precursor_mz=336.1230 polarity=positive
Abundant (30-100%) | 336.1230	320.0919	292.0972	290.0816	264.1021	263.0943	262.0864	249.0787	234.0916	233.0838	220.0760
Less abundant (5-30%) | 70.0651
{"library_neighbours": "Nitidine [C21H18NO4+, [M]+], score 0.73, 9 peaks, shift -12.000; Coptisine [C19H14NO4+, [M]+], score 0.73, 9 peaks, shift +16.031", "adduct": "[M]+", "formula": "C20H18NO4+", "class": "Protoberberine alkaloids and derivatives", "smiles": "COc1cc2c(cc1OC)-c1cc3ccc4c(c3c[n+]1CC2)OCO4", "name": "Epiberberine", "main_genus": "Coptis", "instrument": "Orbitrap ID-X, MSn scans merged into one pseudo-MS2", "collision_energy": "NCE 20/40/60 merged"}
